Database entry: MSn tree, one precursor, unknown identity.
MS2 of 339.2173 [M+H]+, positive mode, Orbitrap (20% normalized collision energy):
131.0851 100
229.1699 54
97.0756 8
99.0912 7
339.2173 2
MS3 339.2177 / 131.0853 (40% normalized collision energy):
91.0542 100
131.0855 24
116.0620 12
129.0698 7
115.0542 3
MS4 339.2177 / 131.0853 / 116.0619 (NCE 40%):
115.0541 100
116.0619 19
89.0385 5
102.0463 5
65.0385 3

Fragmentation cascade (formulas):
C20H27N4O+, minus C10H16N4O gives C10H11+, minus CH3 gives C9H8+
{"formula": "C20H26N4O", "smiles": "c1ccccc1C=C(C)CN1CCN(C)C(c2nc(C3CC3)no2)C1", "name": "2-(3-cyclopropyl-1,2,4-oxadiazol-5-yl)-1-methyl-4-(2-methyl-3-phenylprop-2-en-1-yl)piperazine"}
